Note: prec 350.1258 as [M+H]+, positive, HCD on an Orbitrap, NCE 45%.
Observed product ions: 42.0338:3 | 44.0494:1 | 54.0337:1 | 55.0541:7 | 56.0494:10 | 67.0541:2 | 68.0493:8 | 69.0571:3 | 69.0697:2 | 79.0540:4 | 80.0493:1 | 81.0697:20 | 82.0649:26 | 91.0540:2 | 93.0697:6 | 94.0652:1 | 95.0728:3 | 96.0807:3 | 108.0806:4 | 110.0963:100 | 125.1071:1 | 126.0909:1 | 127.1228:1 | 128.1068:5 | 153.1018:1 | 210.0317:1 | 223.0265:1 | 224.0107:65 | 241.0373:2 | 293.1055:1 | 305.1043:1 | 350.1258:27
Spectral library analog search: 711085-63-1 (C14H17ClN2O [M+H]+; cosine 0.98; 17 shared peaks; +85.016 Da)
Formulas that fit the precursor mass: C17H20ClN3O3 (-2.3 ppm), C18H23NO2S2 (+4.3 ppm), C11H23F3N3O2PS (-4.4 ppm), C18H15F4N3 (-4.8 ppm); 40 CHNOPSFCl formulas within 5 ppm
Neutral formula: C17H20ClN3O3
How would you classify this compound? Benzoxazines / Benzoxazinones
In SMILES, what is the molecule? CN1C(=O)COc2c(C(=O)NC3CN4CCC3CC4)cc(Cl)cc21
Identify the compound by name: Azasetron
